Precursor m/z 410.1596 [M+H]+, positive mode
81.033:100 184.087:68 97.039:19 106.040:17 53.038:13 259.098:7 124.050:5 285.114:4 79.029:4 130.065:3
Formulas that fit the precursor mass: C19H20ClN9 (-1.7 ppm), C24H19N5O2 (-3.8 ppm), C15H21FN9O2P (-4.1 ppm); 68 CHNOPSFCl formulas within 5 ppm
What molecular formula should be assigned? C24H19N5O2
Rings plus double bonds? 18
Connectivity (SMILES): C(=O)(NCc1ccco1)c1cccc(Nc2c(-c3ccccc3)nc3cnccn23)c1
Name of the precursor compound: N-[(FURAN-2-YL)METHYL]-3-({2-PHENYLIMIDAZO[1,2-A]PYRAZIN-3-YL}AMINO)BENZAMIDE
MS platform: Orbitrap ID-X
Energy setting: NCE 60
